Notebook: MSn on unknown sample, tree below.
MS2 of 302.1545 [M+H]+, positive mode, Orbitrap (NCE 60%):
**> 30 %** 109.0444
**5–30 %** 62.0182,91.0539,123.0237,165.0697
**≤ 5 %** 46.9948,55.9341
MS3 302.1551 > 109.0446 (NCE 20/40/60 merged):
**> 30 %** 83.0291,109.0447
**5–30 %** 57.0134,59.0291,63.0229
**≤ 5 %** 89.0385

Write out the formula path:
C18H21FNO2+ -(C11H15NO2)-> C7H6F+
1. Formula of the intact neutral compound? C18H20FNO2
2. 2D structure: c1cc(CNC2CC2)c(OCc2ccccc2F)c(OC)c1
